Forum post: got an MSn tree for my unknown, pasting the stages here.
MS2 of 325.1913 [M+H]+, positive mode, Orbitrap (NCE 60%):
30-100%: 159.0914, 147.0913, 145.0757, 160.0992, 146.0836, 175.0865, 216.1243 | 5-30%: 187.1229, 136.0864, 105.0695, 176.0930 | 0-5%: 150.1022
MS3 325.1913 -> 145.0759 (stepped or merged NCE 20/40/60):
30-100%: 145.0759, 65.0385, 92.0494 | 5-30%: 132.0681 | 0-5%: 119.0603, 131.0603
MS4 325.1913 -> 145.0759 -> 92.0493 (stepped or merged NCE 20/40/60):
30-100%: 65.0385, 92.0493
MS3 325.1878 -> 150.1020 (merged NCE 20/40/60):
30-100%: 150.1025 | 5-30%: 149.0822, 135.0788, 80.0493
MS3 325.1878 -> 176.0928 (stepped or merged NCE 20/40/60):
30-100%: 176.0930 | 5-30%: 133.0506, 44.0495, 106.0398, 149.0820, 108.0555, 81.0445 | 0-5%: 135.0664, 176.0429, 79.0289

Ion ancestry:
C20H25N2O2+ -(C11H16O2)-> C9H9N2+ -(C3H3N)-> C6H6N+
1. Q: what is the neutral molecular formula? C20H24N2O2
2. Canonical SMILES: c1cccc2c1nc(CC)n2CC(O)COc1ccc(C)c(C)c1
